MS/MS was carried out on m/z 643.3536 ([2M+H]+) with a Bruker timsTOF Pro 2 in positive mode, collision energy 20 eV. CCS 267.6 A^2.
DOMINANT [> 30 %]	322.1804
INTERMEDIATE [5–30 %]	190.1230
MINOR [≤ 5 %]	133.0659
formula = C21H23NO2
fragments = 322.1804 C21H24NO2+; 190.1230 C12H16NO+; 133.0659 C9H9O+
rdbe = 11
groups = amide, benzene ring
smiles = O=C(Cc1ccc2c(c1)CCCC2)NC1CCOc2ccccc21
